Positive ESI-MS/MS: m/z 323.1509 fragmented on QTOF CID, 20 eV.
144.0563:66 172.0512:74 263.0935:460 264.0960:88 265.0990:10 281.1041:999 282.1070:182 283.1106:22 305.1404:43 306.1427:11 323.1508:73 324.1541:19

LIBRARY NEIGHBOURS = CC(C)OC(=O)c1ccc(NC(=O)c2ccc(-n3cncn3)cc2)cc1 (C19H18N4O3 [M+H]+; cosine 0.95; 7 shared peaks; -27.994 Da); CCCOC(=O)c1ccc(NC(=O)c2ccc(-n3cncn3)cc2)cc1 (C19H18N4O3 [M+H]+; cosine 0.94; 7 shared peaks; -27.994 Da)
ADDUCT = [M+H]+
NEUTRAL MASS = 322.1430
CANDIDATE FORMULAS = C12H24Cl2N6 (-1.0 ppm), C18H18N4O2 (+2.0 ppm), C18H26OS2 (+3.5 ppm); 39 CHNOPSFCl formulas within 10 ppm
FORMULA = C18H18N4O2
PRECURSOR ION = C18H19N4O2+
NEUTRAL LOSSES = H2O (water) to 305.1404, C3H6 (propene) to 281.1041
SMILES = CC(C)Oc1ccccc1NC(=O)c1cc(-n2cccn2)ccn1
